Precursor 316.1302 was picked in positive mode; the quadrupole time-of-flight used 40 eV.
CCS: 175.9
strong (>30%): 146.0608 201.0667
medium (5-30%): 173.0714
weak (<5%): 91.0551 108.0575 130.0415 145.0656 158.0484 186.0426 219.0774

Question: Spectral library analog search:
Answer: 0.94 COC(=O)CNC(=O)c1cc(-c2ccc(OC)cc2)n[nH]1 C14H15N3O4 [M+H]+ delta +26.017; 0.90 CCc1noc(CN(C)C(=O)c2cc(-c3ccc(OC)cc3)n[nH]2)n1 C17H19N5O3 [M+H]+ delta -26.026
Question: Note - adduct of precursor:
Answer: [M+H]+
Question: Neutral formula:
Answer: C16H17N3O4
Question: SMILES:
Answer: COc1ccc(-c2cc(C(=O)N(CC(=O)O)C3CC3)[nH]n2)cc1
